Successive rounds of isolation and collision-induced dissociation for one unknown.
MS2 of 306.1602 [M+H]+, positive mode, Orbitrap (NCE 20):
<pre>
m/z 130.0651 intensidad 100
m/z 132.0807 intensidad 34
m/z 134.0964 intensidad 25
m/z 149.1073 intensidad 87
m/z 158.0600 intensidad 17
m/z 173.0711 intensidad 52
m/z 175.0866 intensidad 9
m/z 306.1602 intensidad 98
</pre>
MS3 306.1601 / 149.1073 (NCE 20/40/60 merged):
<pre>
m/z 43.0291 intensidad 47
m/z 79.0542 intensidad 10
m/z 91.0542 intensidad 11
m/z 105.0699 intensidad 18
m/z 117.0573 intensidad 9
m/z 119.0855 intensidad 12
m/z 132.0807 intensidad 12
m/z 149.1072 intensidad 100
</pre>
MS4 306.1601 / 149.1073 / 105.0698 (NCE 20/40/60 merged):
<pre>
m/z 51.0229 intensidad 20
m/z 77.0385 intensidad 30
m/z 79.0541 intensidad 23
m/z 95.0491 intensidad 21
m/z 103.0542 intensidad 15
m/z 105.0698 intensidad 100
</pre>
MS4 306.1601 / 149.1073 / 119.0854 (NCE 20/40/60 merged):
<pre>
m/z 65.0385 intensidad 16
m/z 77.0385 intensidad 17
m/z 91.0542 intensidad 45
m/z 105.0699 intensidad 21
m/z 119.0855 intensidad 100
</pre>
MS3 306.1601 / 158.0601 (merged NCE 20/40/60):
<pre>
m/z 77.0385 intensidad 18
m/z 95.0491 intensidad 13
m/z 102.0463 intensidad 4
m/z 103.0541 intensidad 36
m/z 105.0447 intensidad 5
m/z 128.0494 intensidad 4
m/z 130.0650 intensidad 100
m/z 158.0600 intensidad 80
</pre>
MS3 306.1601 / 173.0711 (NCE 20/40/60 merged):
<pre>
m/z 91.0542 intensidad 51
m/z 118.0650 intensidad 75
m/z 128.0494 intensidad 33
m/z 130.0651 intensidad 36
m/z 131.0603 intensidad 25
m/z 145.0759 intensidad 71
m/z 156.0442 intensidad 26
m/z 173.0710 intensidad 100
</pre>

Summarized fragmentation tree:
C19H20N3O+, minus C10H7NO gives C9H13N2+, minus CH4N2 gives C8H9+
C19H20N3O+, minus C10H7NO gives C9H13N2+, minus H2N2 gives C9H11+
C19H20N3O+, minus C9H12N2 gives C10H8NO+
C19H20N3O+, minus C9H11N gives C10H9N2O+
Question: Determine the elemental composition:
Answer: C19H19N3O
Question: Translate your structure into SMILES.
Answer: Cc1ccc(C=NNC(=O)Cc2c[nH]c3ccccc23)c(C)c1
